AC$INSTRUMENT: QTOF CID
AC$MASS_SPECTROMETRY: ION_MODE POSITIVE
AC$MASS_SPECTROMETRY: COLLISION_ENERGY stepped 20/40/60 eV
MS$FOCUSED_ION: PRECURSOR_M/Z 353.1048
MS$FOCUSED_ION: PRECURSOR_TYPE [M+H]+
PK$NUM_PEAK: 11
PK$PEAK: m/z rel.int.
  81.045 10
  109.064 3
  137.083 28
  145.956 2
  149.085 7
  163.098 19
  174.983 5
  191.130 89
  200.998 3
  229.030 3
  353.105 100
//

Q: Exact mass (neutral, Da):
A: 352.0970
Q: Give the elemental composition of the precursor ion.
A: C15H19Cl2N6+
Q: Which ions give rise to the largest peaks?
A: 191.130 C10H15N4+, 174.983 C6H5Cl2N2+, 163.098 C8H11N4+, 137.083 C6H9N4+, 81.045 C4H5N2+
Q: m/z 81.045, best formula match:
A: C4H5N2+
Q: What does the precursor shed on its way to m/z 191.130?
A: C5H4Cl2N2
Q: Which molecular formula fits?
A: C15H18Cl2N6
Q: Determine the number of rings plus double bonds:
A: 9
Q: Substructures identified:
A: aniline nitrogen, pyridine, pyrrolidine, pyrimidine, aryl chloride
Q: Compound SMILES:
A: CNc1cc(N2CCCC2CNc2ncc(Cl)cc2Cl)ncn1
